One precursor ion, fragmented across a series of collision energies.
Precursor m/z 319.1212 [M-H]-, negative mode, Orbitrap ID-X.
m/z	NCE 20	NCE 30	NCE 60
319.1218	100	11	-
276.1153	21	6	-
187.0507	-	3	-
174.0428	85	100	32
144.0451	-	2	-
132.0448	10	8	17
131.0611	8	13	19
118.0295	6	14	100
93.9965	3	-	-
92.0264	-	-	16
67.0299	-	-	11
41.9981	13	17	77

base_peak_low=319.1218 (C18H15N4O2-); base_peak_high=118.0295 (C7H4NO-)
- Which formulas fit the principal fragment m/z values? 174.0428 C9H6N2O2-; 131.0611 C8H7N2-; 118.0295 C7H4NO-; 41.9981 CNO-
- Formula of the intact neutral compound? C18H16N4O2
- Putative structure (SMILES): c1(CC(=O)NCc2nc3ccccc3n2C)noc2ccccc12
